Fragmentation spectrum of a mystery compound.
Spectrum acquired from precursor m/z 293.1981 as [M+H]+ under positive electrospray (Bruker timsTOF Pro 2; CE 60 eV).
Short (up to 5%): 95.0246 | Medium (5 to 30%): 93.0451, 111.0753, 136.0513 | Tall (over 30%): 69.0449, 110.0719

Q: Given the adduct [M+H]+, what is the neutral mass? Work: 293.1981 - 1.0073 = 292.1908 Da.
Exam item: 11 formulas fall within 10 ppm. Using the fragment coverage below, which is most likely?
C8H24N10S +0.7 ppm, 83%
C12H25FN4O3 -0.8 ppm, 84%
C13H29N2O3P -2.6 ppm, 83%
C15H24N4O2 +3.1 ppm, 96%
C10H22F2N8 -9.3 ppm, 78%
Fragment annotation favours C15H24N4O2, with a +3.1 ppm error and RDBE of 6.
My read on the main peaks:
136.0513 C6H6N3O+, loss of C9H19NO
110.0719 C5H8N3+, loss of C10H17NO2
93.0451 C5H5N2+, loss of C10H20N2O2
69.0449 C3H5N2+, loss of C12H20N2O2
Confirmed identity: 3-{[(2S,3R)-2-tert-butyloxolan-3-yl]methyl}-1-(2-methylpyrimidin-4-yl)urea, C15H24N4O2, Cc1nccc(NC(=O)NCC2CCOC2C(C)(C)C)n1
